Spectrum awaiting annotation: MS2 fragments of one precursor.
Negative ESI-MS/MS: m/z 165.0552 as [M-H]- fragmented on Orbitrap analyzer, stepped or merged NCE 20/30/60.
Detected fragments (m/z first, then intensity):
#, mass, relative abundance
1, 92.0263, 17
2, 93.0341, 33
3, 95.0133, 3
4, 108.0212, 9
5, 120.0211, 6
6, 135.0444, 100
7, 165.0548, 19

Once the [M-H]- adduct is accounted for, M = 165.0552 + 1.0073 = 166.0625 Da.
3 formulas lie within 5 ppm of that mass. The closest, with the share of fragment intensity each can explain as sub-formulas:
C7H12F2S -1.8 ppm, 0%
C4H11ClN4O +2.0 ppm, 0%
C9H10O3 -3.1 ppm, 100%
Checked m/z 135.0444 again - fits C8H7O2- under C9H10O3, nothing fits under C7H12F2S.
Most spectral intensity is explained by C9H10O3; it sits at -3.1 ppm with RDBE 5.
My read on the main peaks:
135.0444 C8H7O2-, loss of formaldehyde (CH2O)
120.0211 C7H4O2-, loss of C2H5O
93.0341 C6H5O-, loss of C3H4O2
92.0263 C6H4O-, loss of C3H5O2
Identification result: 3,4'-Dihydroxypropiophenone (C9H10O3) with SMILES O=C(CCO)c1ccc(O)cc1.
Assign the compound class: Organic oxygen compounds > Organooxygen compounds
